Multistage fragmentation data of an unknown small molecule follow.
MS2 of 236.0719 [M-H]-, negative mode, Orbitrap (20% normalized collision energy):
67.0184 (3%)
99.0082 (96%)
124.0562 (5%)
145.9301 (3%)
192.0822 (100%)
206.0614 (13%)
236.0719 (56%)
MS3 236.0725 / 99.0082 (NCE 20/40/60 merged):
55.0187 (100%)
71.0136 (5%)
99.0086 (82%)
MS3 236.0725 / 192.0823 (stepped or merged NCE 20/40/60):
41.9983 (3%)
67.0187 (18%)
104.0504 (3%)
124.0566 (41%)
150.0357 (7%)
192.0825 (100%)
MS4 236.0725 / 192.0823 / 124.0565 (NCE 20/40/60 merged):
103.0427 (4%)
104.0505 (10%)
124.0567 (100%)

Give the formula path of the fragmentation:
C12H11FNO3-, minus C8H8FN gives C4H3O3-
C12H11FNO3-, minus CO2 gives C11H11FNO-, minus C4H4O gives C7H7FN-
Which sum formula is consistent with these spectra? C12H12FNO3. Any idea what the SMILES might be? Cc1ccc(N2CC(C(=O)O)CC2=O)cc1F.
